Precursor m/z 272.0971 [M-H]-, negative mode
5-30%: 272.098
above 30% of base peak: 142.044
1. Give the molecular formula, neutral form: C13H15N5S
2. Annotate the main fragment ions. 142.044 C5H8N3S-
3. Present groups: benzene ring, imidazole
4. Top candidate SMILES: CC(C)c1nsc(NCc2ccc3[nH]cnc3c2)n1
5. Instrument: Bruker timsTOF Pro 2
6. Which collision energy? stepped 20/40 eV
7. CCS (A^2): 170.4
